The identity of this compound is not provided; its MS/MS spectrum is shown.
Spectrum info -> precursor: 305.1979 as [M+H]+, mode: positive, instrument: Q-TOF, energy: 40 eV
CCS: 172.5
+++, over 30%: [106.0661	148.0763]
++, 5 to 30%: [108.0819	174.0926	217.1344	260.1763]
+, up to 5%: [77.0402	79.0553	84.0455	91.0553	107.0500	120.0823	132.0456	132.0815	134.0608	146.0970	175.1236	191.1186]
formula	C16H24N4O2
smiles	c1cc(CN2CCCC2C(N)=O)cc(NC(=O)CC(C)N)c1
name	1-{[3-(3-aminobutanamido)phenyl]methyl}pyrrolidine-2-carboxamide
